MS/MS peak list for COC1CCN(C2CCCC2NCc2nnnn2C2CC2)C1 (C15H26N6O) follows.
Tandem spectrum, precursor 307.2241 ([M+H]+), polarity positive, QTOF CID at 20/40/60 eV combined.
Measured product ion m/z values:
-----
307.2243; I=1.00
224.1766; I=0.05
206.1411; I=0.02
197.1656; I=0.20
178.1345; I=0.05
168.1391; I=0.51
166.1247; I=0.06
140.1078; I=0.21
136.1128; I=0.15
134.0972; I=0.04
114.0921; I=0.05
108.0816; I=0.09
102.0922; I=0.05
98.0973; I=0.26
96.0817; I=0.07
82.0660; I=0.02
-----
CCS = 171.2
